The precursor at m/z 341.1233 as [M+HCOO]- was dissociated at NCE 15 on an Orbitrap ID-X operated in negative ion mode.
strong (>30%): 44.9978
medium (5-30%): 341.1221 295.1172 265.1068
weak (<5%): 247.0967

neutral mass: 296.1260
formula: C15H20O6
precursor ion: C16H21O8-
neutral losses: CH2O2 (formic acid from the adduct) to 295.1172
rdbe: 6
np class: Terpenoids; Sesquiterpenoids
smiles: CC1=CC2OC3C(O)CC(C)(C34CO4)C2(CO)C(O)C1=O
name: Deoxynivalenol
main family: Nectriaceae
